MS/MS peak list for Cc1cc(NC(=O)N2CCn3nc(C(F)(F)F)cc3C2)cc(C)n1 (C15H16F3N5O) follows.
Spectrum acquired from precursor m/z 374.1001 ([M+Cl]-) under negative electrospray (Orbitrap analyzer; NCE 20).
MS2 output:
190.0590:30 338.1227:100
